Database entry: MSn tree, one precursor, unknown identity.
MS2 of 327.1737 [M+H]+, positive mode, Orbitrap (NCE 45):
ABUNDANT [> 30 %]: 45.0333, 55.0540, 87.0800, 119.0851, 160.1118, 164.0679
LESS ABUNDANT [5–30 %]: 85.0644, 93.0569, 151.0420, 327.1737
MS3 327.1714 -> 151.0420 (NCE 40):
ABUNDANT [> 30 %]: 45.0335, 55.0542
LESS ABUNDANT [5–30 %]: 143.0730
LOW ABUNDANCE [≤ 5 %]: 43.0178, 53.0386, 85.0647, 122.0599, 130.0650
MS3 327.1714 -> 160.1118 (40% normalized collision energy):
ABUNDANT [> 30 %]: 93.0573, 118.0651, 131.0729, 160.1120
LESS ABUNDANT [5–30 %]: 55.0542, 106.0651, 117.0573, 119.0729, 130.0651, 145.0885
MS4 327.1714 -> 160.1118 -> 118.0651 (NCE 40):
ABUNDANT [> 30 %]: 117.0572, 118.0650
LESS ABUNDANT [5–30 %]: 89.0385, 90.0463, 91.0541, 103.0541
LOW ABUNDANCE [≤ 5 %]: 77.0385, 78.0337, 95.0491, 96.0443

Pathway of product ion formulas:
C16H27N2O3S+ -(C11H16N2)-> C5H11O3S+
C16H27N2O3S+ -(C5H13NO3S)-> C11H14N+ -(C3H6)-> C8H8N+
1. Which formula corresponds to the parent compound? C16H26N2O3S
2. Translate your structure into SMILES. COCC(C)CS(=O)(=O)N1CCCC1CCc1ccccn1
